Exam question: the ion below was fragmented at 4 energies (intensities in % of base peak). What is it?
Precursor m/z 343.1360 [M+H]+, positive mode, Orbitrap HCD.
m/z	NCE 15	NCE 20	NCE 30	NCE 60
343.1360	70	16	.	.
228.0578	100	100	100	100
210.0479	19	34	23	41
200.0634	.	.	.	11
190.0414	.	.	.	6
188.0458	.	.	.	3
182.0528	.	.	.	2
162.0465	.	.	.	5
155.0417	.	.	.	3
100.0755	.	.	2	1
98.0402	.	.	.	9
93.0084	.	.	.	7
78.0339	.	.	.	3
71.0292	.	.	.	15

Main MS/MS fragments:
228.0578 C12H7FN3O+; 210.0479 C9H6F2N3O+
Which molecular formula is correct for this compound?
C18H16F2N4O
Resolved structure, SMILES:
Cc1cc(C(F)F)n2ncc(C(=O)N3CCc4ccccc4C3)c2n1
